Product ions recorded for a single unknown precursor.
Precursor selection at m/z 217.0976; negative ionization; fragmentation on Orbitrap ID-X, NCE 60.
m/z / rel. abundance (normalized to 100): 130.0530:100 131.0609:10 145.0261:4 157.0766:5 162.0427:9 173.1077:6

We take [M-H]-, so the intact neutral weighs 217.0976 + 1.0073 = 218.1049 Da.
Candidate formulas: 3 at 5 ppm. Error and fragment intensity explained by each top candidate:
C7H15ClN6 +0.9 ppm, 0%
C7H14F4N2O +3.0 ppm, 0%
C12H14N2O2 -3.0 ppm, 97%
C12H14N2O2 explains m/z 130.0530 as C8H6N2-, a fragment for which C7H15ClN6 has no subformula.
C12H14N2O2 accounts for the largest share of fragment intensity and is selected (-3.0 ppm, RDBE 7).
Fragment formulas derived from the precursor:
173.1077 C11H13N2-, loss of carbon dioxide (CO2)
157.0766 C10H9N2-, loss of C2H4O2
131.0609 C8H7N2-, loss of C4H6O2
130.0530 C8H6N2-, loss of C4H7O2
Substructures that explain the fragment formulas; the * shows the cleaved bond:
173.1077 *C(C)(C)Cc1nc2ccccc2[nH]1
131.0609 *Cc1nc2ccccc2[nH]1
130.0530 *Cc1nc2ccccc2[nH]1
We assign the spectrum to 3-(1H-1,3-benzodiazol-2-yl)-2,2-dimethylpropanoic acid, formula C12H14N2O2, SMILES CC(C)(Cc1nc2ccccc2[nH]1)C(=O)O.
